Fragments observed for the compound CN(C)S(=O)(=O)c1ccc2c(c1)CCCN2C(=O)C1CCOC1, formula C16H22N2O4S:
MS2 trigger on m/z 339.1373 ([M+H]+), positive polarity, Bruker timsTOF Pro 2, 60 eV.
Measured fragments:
Strong, over 30%: 186.093 [C12H12NO+],158.061 [C10H8NO+],148.077,132.082 [C9H10N+]
Medium, 5 to 30%: 198.092 [C13H12NO+],185.084,160.075 [C10H10NO+],145.089 [C10H11N+],144.078,133.090 [C9H11N+],132.045,131.074 [C9H9N+],130.065 [C9H8N+],117.059,104.050 [C7H6N+],77.039 [C6H5+]
CCS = 249.5
